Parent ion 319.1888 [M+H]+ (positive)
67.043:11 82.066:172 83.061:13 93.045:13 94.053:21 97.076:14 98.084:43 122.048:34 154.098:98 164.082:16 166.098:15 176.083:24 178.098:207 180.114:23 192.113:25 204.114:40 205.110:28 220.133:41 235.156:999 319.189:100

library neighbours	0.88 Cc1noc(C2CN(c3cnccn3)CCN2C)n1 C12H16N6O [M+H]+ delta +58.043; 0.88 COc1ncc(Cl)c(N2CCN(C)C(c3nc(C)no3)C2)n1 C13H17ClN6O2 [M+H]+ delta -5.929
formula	C15H22N6O2
fragments	235.156 C12H19N4O+; 178.098 C9H12N3O+; 82.066 C5H8N+
smiles	COc1nc(C)nc(N2CCN(C)C(c3nc(C)no3)C2)c1C
instrument	Bruker timsTOF Pro 2
collision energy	20/40/60 eV combined
